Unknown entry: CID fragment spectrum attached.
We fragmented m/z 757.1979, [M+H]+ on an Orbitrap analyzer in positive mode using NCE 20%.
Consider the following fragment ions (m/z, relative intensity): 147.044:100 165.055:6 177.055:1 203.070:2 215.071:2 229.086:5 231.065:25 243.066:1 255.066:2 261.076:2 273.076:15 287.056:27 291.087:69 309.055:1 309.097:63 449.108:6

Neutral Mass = 756.1902
Precursor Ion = C36H37O18+
Formula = C36H36O18
Rdbe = 19
Smiles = C(O)C1OC(Oc2c(-c3ccc(O)cc3)oc3cc(OC4OC(CO)C(O)C(O)C4O)cc(O)c3c2=O)C(OC(=O)C=Cc2ccc(O)cc2)C(O)C1O
Reported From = Ononis vaginalis, Allium victorialis
